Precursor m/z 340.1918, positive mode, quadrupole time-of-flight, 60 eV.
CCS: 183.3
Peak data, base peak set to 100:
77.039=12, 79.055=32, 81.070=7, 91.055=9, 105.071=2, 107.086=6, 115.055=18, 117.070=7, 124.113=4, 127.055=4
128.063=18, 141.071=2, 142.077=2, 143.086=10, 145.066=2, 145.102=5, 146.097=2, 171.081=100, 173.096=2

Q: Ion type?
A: [M+H]+
Q: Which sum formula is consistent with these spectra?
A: C21H25NO3
Q: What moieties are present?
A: amide; alcohol; benzene ring; furan
Q: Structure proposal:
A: O=C(Cc1coc2cc3c(cc12)CCC3)NC1C2CCC(C2)C1CO
